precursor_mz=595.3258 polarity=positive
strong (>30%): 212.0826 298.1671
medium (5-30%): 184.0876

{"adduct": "[2M+H]+", "formula": "C16H19N5O", "fragments": "298.1671 C16H20N5O+; 212.0826 C12H10N3O+; 184.0876 C11H10N3+", "rdbe": "10", "smiles": "Cc1ccc(Nc2cccc(C(=O)N3CCNCC3)c2)nn1", "instrument": "Bruker timsTOF Pro 2", "collision_energy": "stepped 20/40/60 eV", "ccs": "241.0"}
